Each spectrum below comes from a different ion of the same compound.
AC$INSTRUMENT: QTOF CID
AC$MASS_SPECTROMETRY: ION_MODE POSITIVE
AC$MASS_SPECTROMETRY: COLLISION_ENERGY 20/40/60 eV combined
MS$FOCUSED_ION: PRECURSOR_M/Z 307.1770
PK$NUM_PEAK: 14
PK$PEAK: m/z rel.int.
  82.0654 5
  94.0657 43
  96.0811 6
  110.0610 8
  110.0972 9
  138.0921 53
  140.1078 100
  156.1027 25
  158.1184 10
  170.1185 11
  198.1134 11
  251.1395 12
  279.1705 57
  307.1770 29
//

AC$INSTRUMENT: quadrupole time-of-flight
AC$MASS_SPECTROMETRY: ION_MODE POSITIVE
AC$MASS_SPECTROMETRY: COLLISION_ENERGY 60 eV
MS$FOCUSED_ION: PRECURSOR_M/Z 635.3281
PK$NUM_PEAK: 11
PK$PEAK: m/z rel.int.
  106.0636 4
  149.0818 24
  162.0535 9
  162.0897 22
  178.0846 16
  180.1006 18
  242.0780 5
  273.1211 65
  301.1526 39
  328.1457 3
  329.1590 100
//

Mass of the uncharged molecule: 306.1697 from 307.1770 as [M+H]+, 306.1694 from 635.3281 as [2M+Na]+.
Molecular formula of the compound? C15H22N4O3
Which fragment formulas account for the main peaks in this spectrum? from the [2M+Na]+ precursor, 329.1590 C15H22N4NaO3+; 180.1006 C8H15NNaO2+; 178.0846 C8H13NNaO2+; 162.0897 C8H13NNaO+; 149.0818 C7H9N4+
Elucidated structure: O=C(O)CCC1CCCCN1C(=O)Cn1cc(C2CC2)nn1
